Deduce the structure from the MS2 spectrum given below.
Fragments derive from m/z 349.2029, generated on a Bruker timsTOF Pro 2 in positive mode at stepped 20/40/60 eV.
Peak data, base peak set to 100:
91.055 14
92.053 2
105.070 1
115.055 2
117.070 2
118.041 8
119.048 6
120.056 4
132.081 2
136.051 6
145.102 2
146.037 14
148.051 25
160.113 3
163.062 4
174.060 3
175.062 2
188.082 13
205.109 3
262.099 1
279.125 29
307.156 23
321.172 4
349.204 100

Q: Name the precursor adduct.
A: [M+H]+
Q: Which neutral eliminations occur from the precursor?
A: C3H6 (propene) to 307.156
Q: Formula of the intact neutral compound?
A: C21H24N4O
Q: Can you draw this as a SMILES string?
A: CC(C)n1ncc2cc(C(=O)NCC3(c4ccccc4)CCC3)cnc21
